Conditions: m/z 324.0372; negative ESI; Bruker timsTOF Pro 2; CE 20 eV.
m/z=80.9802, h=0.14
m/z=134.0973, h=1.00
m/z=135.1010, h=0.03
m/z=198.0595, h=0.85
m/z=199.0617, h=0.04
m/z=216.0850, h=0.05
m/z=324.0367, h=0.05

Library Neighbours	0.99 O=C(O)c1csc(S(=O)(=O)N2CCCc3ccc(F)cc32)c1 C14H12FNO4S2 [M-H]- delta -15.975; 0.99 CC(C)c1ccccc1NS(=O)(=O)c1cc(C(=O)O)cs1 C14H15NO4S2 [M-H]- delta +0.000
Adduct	[M-H]-
Formula	C14H15NO4S2
Fragments	198.0595 C9H12NO2S-, 134.0973 C9H12N-, 80.9802 C4HS-
Name	5-[(3,5-dimethylphenyl)(methyl)sulfamoyl]thiophene-3-carboxylic acid
Smiles	Cc1cc(C)cc(N(C)S(=O)(=O)c2cc(C(=O)O)cs2)c1
